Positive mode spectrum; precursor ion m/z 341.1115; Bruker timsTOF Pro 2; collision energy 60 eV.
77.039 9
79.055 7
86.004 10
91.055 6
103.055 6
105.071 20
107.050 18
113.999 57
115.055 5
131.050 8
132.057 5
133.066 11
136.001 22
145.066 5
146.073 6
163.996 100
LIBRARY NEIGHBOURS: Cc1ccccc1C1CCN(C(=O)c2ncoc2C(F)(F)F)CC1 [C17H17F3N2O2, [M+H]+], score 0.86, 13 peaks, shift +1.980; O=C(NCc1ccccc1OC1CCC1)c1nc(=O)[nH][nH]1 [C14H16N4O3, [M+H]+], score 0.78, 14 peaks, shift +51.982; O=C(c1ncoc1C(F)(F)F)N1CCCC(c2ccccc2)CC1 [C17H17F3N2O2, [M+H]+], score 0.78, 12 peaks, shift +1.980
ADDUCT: [M+H]+
FORMULA: C16H15F3N2O3
PRECURSOR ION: C16H16F3N2O3+
FRAGMENTS: 163.996 C5HF3NO2+; 136.001 C4HF3NO+; 131.050 C9H7O+; 79.055 C6H7+; 77.039 C6H5+
DIAGNOSTIC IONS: 77.039 = phenyl
RDBE: 9
SMILES: O=C(c1ncoc1C(F)(F)F)N1CCC(c2ccc(O)cc2)CC1
